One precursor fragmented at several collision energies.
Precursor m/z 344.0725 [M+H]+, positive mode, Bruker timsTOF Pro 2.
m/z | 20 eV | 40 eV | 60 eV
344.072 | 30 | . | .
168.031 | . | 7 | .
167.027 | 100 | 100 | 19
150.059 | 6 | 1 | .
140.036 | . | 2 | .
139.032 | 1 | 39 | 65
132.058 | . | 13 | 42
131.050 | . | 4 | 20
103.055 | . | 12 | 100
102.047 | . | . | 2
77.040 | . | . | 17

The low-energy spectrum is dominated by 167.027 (C9H8ClO+), the high-energy spectrum by 103.055 (C8H7+).
{"formula": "C15H18ClNO4S", "smiles": "O=C(NC1CCS(=O)(=O)CC1)C1CCOc2ccc(Cl)cc21"}
